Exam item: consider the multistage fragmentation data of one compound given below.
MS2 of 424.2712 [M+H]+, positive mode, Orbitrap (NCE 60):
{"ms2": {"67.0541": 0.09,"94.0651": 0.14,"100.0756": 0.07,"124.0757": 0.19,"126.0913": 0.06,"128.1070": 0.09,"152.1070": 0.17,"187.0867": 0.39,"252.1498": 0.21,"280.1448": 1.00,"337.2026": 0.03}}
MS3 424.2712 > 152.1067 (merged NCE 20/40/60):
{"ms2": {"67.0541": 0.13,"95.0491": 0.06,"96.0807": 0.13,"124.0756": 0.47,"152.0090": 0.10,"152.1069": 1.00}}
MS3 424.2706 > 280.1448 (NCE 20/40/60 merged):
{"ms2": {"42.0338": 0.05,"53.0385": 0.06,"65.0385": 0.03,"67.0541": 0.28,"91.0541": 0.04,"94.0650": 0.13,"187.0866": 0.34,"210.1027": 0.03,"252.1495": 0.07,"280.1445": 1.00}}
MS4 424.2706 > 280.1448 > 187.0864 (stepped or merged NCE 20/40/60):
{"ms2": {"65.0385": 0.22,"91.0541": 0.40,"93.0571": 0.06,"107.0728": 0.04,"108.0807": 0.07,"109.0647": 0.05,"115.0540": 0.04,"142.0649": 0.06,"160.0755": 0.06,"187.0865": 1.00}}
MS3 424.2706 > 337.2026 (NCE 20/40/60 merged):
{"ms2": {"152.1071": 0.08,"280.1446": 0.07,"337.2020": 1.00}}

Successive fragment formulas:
C24H34N5O2+ -(C15H20N4O)-> C9H14NO+
C24H34N5O2+ -(C7H16N2O)-> C17H18N3O+
C24H34N5O2+ -(C4H9NO)-> C20H25N4O+
Q: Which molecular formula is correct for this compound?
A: C24H33N5O2
Q: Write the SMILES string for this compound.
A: C1CN(CCCNC(=O)C2CCCN(c3ccc(-c4ccc(C)cc4)nn3)C2)CCO1
Q: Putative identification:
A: 1-[6-(4-METHYLPHENYL)PYRIDAZIN-3-YL]-N-[3-(MORPHOLIN-4-YL)PROPYL]PIPERIDINE-3-CARBOXAMIDE
